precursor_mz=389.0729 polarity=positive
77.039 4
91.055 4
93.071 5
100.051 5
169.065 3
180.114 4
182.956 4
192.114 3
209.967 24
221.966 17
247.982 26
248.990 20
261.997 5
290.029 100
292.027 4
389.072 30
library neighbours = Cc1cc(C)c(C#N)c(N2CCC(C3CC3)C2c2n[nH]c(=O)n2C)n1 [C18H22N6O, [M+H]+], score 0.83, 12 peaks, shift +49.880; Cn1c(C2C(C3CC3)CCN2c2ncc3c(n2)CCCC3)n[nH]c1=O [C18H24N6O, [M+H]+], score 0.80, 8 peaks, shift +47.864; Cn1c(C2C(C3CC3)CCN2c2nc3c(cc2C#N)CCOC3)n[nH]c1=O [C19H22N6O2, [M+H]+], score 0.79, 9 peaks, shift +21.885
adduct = [M+H]+
neutral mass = 388.0647
formula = C16H17BrN6O
fragments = 290.029 C13H13BrN3+; 247.982 C10H7BrN3+; 221.966 C8H5BrN3+; 209.967 C7H5BrN3+; 93.071 C7H9+
smiles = Cn1c(C2C(C3CC3)CCN2c2ncc(Br)cc2C#N)n[nH]c1=O
instrument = Bruker timsTOF Pro 2
collision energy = stepped 20/40/60 eV
ccs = 183.0
